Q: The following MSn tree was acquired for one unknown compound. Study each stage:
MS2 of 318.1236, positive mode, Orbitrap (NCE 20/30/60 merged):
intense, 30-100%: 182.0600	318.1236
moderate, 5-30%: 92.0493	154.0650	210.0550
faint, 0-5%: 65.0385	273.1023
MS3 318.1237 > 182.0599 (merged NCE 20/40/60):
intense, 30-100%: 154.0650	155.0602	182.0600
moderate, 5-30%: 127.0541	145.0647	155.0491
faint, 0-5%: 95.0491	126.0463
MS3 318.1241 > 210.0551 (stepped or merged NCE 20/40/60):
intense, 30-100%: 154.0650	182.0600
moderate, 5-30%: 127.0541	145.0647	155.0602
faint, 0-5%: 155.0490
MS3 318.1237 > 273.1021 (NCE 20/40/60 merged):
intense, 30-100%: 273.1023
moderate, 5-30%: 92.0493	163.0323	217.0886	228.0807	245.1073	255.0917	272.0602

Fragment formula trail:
C19H16N3O2+ -(C7H8N2O)-> C12H8NO+
C19H16N3O2+ -(C6H8N2)-> C13H8NO2+
C19H16N3O2+ -(CH3NO)-> C18H13N2O+
Which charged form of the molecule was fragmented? [M+H]+
Elemental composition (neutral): C19H15N3O2
Can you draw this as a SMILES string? c1ccc2cccc3c2c1N(CC(=O)NCc1cccnc1)C3=O
